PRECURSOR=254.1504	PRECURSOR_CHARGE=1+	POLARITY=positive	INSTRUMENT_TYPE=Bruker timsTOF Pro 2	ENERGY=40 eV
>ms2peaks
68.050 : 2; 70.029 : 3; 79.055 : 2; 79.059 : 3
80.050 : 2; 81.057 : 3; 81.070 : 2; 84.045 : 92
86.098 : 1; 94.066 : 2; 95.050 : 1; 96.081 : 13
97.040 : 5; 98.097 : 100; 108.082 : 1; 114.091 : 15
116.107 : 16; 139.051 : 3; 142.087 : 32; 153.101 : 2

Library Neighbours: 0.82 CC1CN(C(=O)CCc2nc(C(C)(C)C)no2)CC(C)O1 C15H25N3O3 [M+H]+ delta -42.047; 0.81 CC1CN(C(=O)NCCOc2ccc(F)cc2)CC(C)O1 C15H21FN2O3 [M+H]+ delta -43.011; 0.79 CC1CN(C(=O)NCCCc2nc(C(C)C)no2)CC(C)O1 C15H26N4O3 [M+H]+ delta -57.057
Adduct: [M+H]+
Neutral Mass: 253.1426
Candidate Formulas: C12H19N3O3 (+1.9 ppm), C9H20FN3O4 (-2.6 ppm), C10H21F2N3S (+2.8 ppm), C10H16FN7 (-7.9 ppm); 9 CHNOPSFCl formulas within 10 ppm
Formula: C12H19N3O3
Groups: urea, morpholine
Smiles: Cc1noc(C)c1NC(=O)N1CC(C)OC(C)C1
